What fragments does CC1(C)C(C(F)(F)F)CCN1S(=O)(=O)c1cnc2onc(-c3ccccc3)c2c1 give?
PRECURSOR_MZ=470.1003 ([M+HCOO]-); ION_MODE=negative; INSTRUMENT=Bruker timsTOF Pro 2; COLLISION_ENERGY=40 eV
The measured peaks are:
mz = [426.109,260.031,196.065,182.987,156.985,156.981,119.025,83.966]
int = [1.00,0.05,0.72,0.57,0.21,0.06,0.47,0.03]
assignment = ["C19H19F3N3O3S-","","","C6H3N2O3S-","","C3H2F3NOS-","C6H3N2O-",""]
CCS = 193.9
